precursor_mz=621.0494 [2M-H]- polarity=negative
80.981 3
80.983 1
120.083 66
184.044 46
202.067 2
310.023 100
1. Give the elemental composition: C13H13NO4S2
2. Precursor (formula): C26H25N2O8S4-
3. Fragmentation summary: 310.023 C13H12NO4S2-; 184.044 C8H10NO2S-; 120.083 C8H10N-; 80.981 C4HS-
4. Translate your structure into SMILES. Cc1ccc(NS(=O)(=O)c2cc(C(=O)O)cs2)cc1C
5. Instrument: Bruker timsTOF Pro 2
6. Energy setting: stepped 20/40/60 eV
7. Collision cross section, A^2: 229.6
